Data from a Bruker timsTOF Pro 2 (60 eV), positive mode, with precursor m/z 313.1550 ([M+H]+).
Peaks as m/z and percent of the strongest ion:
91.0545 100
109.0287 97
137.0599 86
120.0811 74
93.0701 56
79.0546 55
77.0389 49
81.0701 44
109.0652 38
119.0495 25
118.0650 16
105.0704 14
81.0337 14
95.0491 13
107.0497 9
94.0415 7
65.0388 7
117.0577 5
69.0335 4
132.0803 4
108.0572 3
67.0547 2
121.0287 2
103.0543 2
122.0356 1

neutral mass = 312.1474
formula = C18H20N2O3
fragments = 137.0599 C8H9O2+; 120.0811 C8H10N+; 109.0287 C6H5O2+; 93.0701 C7H9+; 91.0545 C7H7+
smiles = C(C)(C)c1ccoc1C(=O)NCC(=O)N1Cc2ccccc2C1
